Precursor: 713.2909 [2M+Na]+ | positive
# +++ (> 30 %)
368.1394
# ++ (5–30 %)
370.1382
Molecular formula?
C18H23N3O2S
Instrument:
Bruker timsTOF Pro 2
Which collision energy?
20 eV
CCS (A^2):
265.0
